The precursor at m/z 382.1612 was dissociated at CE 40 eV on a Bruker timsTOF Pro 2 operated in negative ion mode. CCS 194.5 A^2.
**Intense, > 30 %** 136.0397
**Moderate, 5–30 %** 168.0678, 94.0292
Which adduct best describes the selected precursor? [M+HCOO]-
How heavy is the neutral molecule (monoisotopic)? 337.1638
Elemental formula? C16H23N3O5
RDBE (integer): 7
SMILES: C(C(C)NC(=O)NCc1cc(C(=O)OC)c(C)o1)N1CCCC1=O
Best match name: methyl 2-methyl-5-[({[1-(2-oxopyrrolidin-1-yl)propan-2-yl]carbamoyl}amino)methyl]furan-3-carboxylate
